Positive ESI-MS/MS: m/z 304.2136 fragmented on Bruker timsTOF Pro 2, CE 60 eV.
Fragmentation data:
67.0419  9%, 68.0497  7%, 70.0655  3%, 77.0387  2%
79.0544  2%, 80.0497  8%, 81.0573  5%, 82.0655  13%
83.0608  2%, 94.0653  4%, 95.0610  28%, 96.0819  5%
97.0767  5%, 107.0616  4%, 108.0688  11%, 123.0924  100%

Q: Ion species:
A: [M+H]+
Q: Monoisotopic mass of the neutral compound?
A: 303.2059
Q: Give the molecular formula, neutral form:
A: C16H25N5O
Q: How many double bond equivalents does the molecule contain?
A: 7
Q: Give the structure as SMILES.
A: CCc1nn(C)cc1CNC1CCCOC1c1nccn1C
